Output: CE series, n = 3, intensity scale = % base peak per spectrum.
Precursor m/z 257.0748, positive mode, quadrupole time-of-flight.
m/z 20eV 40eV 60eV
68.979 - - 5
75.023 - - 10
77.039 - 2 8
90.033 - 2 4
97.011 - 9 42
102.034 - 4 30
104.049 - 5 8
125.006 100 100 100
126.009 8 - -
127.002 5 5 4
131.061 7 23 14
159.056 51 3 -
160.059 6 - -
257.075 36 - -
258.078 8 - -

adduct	[M+H]+
fragments	159.056 C9H7N2O+; 131.061 C8H7N2+; 125.006 C6H5OS+; 102.034 C7H4N+; 97.011 C5H5S+
formula	C14H12N2OS
smiles	Cc1ccc(C(=O)N(C)c2cccc(C#N)c2)s1
